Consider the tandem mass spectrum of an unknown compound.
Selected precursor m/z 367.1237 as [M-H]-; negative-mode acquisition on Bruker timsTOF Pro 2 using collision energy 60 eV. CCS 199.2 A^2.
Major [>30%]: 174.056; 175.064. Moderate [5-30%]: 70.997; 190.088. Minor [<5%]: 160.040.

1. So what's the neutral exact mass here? 368.1307
2. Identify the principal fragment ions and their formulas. 190.088 C11H12NO2-, 174.056 C10H8NO2-
3. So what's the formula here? C19H20N4O2S
4. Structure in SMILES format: Cc1nc(-c2ncccn2)sc1C(=O)Nc1cc(C(C)(C)C)ccc1O
